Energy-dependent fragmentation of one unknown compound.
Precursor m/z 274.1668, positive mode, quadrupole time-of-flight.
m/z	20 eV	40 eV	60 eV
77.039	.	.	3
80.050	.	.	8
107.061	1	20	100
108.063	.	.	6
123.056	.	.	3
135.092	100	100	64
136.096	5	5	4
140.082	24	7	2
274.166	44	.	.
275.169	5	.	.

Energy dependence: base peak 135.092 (C8H11N2+) at low CE -> 107.061 (C6H7N2+) at high CE.
adduct	[M+H]+
fragments	140.082 C6H10N3O+, 135.092 C8H11N2+, 107.061 C6H7N2+
formula	C14H19N5O
name	2-methoxy-6-methyl-N-({4H,5H,6H,7H-pyrazolo[1,5-a]pyridin-3-yl}methyl)pyrimidin-4-amine
smiles	COc1nc(C)cc(NCc2cnn3c2CCCC3)n1
